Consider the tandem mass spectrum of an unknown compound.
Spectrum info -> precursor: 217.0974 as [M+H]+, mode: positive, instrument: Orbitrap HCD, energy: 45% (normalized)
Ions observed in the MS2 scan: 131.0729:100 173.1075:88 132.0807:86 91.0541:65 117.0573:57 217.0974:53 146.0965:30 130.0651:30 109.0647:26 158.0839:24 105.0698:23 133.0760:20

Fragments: 173.1075 C11H13N2+; 158.0839 C10H10N2+; 91.0541 C7H7+
Formula: C12H12N2O2
Rdbe: 8
Smiles: c1(C(=O)O)cnn(-c2cccc(C)c2)c1C
